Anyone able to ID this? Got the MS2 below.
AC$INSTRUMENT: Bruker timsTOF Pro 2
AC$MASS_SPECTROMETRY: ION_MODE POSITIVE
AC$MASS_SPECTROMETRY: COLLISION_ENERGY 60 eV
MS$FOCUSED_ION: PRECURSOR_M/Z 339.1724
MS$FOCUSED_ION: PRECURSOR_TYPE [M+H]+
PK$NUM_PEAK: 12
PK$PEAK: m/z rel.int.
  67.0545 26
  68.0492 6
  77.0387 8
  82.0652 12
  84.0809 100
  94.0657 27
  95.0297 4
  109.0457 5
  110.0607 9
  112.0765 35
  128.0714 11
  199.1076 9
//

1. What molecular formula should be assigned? C17H23FN2O4
2. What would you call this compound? ethyl 1-{[2-(4-fluorophenoxy)ethyl]carbamoyl}piperidine-4-carboxylate
3. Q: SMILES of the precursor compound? CCOC(=O)C1CCN(C(=O)NCCOc2ccc(F)cc2)CC1
